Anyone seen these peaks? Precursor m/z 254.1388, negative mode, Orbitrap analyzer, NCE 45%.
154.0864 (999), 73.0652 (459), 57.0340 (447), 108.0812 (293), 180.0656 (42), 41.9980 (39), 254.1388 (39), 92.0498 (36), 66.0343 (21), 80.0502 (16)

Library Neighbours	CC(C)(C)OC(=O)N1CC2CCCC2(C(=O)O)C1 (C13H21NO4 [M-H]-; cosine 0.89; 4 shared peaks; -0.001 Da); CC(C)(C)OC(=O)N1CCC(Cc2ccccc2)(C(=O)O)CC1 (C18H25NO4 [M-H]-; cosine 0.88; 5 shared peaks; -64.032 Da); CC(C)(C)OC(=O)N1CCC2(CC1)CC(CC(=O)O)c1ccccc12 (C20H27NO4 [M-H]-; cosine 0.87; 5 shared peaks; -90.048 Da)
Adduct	[M-H]-
Formula	C13H21NO4
Precursor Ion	C13H20NO4-
Smiles	CC(C)(C)OC(=O)N1CC2C(C1C(=O)O)C2(C)C
